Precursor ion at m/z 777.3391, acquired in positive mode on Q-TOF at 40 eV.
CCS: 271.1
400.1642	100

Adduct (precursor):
[2M+Na]+
What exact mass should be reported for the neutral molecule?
377.1739
What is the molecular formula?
C22H23N3O3
